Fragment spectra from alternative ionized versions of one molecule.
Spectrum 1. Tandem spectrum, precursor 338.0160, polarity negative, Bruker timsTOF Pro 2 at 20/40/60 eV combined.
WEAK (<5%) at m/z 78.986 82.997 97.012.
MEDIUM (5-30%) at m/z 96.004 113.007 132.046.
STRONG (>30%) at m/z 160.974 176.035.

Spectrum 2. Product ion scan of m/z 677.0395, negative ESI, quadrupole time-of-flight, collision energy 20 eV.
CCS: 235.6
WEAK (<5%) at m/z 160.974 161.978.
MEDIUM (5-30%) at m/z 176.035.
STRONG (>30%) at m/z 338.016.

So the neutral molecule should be 339.0233 from 338.0160 as [M-H]-; 339.0234 from 677.0395 as [2M-H]-.
formula: C14H13NO5S2
fragments: from the [M-H]- precursor, 176.035 C9H6NO3-, 160.974 C5H5O2S2-, 132.046 C8H6NO-, 113.007 C5H5OS-, 82.997 C4H3S-
smiles: CS(=O)(=O)c1ccsc1C(=O)NCc1cccc(C(=O)O)c1
name: 3-{[(3-methanesulfonylthiophen-2-yl)formamido]methyl}benzoic acid
